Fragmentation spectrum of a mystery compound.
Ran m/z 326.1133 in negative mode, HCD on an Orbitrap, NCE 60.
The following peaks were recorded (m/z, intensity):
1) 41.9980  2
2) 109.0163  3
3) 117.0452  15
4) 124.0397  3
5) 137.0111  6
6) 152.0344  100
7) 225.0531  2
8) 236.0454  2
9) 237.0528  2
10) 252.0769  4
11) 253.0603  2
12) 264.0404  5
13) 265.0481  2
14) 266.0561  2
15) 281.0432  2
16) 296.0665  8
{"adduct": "[M-H]-", "formula": "C17H17N3O4", "smiles": "COc1cc(NC(=O)c2n[nH]c3ccccc23)cc(OC)c1OC"}
